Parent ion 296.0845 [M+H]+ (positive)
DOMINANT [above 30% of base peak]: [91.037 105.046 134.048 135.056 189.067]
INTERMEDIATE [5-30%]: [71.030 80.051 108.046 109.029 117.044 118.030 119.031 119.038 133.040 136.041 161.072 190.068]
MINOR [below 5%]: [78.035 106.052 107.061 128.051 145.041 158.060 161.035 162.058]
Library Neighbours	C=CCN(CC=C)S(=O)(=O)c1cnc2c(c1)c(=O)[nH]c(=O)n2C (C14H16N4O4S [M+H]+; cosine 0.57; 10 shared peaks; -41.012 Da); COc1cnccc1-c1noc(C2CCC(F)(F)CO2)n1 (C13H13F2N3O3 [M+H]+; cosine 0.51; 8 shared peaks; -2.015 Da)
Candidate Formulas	C13H11F2N3O3 (+1.3 ppm), C8H15ClFN7S (-3.4 ppm), C13H14ClF4N (+7.2 ppm); 42 CHNOPSFCl formulas within 10 ppm
Formula	C13H11F2N3O3
Fragments	134.048 C7H6N2O+; 119.031 C5H5F2O+; 117.044 C7H5N2+; 91.037 C4H5F2+; 71.030 C4H4F+
Smiles	NC(=O)c1nc2cc(NC(=O)C3CC(F)(F)C3)ccc2o1
Name	5-(3,3-difluorocyclobutaneamido)-1,3-benzoxazole-2-carboxamide
Instrument	Bruker timsTOF Pro 2
Collision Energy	60 eV
Ccs	170.5
